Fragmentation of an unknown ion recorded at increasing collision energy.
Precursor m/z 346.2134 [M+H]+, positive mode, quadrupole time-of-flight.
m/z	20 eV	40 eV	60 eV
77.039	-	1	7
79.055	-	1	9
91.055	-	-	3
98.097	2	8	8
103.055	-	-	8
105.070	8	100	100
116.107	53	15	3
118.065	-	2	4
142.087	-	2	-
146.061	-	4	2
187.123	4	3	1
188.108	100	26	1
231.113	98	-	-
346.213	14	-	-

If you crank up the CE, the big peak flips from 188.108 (C12H14NO+) to 105.070 (C8H9+).
Q: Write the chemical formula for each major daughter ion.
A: 231.113 C13H15N2O2+, 188.108 C12H14NO+, 116.107 C6H14NO+, 105.070 C8H9+
Q: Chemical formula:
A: C19H27N3O3
Q: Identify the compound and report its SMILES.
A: CC1CN(C(=O)NCc2ccccc2CN2CCCC2=O)CC(C)O1
